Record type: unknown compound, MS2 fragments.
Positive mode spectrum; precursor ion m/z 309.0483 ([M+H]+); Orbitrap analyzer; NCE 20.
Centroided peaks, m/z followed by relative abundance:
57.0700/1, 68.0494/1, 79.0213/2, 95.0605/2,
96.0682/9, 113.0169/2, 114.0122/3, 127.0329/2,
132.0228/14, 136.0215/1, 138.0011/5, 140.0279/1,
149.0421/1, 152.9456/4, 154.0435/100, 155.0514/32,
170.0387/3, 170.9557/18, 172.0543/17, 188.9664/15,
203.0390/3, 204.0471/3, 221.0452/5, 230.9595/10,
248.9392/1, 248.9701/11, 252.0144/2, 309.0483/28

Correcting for [M+H]+, the parent compound comes out at 309.0483 - 1.0073 = 308.0410 Da.
Neutral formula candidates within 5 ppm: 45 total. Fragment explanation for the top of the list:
C9H13FN4O3S2 -0.9 ppm, 92%
C12H12N4O2S2 +2.8 ppm, 90%
C11H14ClFN2O3S +4.1 ppm, 85%
Fragment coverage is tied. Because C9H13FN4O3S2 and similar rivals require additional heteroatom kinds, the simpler C12H12N4O2S2 is chosen (+2.8 ppm; RDBE 9).
Fragment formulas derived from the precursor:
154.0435 C6H8N3S+, loss of C6H5NO2S
138.0011 C6H4NOS+, loss of C6H9N3OS
Putative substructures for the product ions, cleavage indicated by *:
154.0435 *Cc1n[nH]c(=S)n1CC=C
138.0011 *Sc1ccccc1[N+](*)=O
We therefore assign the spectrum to C=CCn1c(CSc2ccccc2[N+](=O)[O-])n[nH]c1=S, a compound of formula C12H12N4O2S2.
